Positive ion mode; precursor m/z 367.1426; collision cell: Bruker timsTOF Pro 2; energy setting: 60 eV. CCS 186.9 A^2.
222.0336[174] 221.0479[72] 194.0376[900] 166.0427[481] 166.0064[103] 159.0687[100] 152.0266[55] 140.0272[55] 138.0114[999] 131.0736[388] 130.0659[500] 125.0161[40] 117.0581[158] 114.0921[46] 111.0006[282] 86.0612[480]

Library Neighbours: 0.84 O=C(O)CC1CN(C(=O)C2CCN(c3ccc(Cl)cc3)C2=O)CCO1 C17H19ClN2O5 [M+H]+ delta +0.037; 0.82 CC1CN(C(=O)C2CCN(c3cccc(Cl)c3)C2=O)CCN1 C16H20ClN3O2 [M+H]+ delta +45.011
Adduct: [M+H]+
Formula: C18H23ClN2O4
Fragments: 194.0376 C10H9ClNO+; 166.0427 C9H9ClN+; 138.0114 C7H5ClN+; 131.0736 C9H9N+; 130.0659 C9H8N+; 117.0581 C8H7N+; 111.0006 C6H4Cl+; 86.0612 C4H8NO+
Smiles: COCCC1COCCN1C(=O)C1CCN(c2ccc(Cl)cc2)C1=O
